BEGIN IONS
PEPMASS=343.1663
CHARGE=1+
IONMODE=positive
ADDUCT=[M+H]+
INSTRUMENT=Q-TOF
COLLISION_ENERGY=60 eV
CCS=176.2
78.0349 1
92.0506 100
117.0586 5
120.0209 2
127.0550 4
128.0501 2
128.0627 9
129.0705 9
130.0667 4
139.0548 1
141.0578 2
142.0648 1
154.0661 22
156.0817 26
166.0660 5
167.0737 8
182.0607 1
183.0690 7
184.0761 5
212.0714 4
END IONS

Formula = C19H22N2O4
Smiles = c1cncc(COc2cccc(C(=O)NC(C)(CC)C(=O)OC)c2)c1
